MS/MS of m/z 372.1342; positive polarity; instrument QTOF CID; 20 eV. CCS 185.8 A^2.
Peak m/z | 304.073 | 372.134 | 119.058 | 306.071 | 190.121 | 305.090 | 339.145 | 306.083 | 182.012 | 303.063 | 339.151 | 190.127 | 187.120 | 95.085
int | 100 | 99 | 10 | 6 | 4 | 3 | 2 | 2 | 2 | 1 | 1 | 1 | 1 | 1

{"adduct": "[M+Na]+", "neutral_mass": "349.1460", "candidate_formulas": "C17H23N3O3S (-3.0 ppm), C13H25ClN5O2P (+4.4 ppm), C11H21FN7O3P (+6.4 ppm); 61 CHNOPSFCl formulas within 10 ppm", "formula": "C17H23N3O3S", "fragments": "304.073 C12H15N3NaO3S+, 119.058 C5H8N2Na+", "groups": "methoxy; aniline nitrogen; sulfonamide; benzene ring; imidazole", "smiles": "COc1ccc(N(C(C)C2CC2)S(=O)(=O)c2cn(C)c(C)n2)cc1"}
